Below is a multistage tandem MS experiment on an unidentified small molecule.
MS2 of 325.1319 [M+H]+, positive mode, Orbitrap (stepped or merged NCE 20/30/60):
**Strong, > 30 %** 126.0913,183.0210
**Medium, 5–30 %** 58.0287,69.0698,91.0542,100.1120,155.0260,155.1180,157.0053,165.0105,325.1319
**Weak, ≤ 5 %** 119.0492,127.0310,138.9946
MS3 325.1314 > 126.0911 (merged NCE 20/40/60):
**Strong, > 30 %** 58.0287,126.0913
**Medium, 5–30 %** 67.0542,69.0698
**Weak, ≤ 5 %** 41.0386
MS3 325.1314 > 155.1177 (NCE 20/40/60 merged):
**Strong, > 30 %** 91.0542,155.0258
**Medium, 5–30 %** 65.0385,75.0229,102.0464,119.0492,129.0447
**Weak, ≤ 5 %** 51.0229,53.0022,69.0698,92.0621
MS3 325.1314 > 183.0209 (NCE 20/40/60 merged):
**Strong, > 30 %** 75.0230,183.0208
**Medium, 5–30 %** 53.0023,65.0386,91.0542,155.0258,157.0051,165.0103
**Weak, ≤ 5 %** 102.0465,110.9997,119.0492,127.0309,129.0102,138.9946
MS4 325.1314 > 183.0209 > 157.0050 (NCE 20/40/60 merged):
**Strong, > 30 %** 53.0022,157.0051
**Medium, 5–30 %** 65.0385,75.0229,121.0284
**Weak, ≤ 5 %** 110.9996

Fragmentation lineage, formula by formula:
C16H22ClN2O3+ -(C9H10ClNO2)-> C7H12NO+
C16H22ClN2O3+ -(C8H7ClO2)-> C8H15N2O+
C16H22ClN2O3+ -(C7H14N2O)-> C9H8ClO2+ -(C2H2)-> C7H6ClO2+
What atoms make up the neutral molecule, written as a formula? C16H21ClN2O3. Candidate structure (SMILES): CN(C(=O)NCc1cc(Cl)c2c(c1)OCCO2)C1CCCC1.
